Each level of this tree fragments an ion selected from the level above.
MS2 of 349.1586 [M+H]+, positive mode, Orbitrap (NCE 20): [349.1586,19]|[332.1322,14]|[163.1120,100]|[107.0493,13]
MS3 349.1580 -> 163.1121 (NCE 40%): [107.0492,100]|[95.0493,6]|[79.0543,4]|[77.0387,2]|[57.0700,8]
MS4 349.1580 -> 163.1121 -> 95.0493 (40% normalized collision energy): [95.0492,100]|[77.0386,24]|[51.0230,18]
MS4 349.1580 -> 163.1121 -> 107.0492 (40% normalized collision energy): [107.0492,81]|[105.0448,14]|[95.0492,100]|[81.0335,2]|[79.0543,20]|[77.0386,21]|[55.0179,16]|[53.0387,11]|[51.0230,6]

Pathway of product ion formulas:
C18H25N2O3S+ -(C7H10N2O2S)-> C11H15O+ -(C5H8)-> C6H7O+
C18H25N2O3S+ -(C7H10N2O2S)-> C11H15O+ -(C4H8)-> C7H7O+
Formula: C18H24N2O3S
Smiles: C(CC=C1SC(=O)N(CCN)C1=O)c1ccc(OCCCC)cc1
